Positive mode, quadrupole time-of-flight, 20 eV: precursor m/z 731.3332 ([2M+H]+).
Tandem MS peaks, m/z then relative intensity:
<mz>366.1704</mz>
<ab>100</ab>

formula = C22H23NO4
fragments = 366.1704 C22H24NO4+
